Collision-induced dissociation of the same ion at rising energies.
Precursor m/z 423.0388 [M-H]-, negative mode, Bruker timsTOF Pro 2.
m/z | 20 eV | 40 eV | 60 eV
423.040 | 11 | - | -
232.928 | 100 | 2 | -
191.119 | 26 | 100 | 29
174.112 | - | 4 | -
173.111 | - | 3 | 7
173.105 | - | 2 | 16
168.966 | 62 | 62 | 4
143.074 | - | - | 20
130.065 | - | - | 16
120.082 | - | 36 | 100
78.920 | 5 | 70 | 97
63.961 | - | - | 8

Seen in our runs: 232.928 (C7H6BrO2S-) tops the low-energy scan, 120.082 (C8H10N-) tops the high-energy scan.
Which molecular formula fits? C18H21BrN2O3S. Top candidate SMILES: Cc1cccc(C)c1NC(=O)CN(C)S(=O)(=O)Cc1cccc(Br)c1.
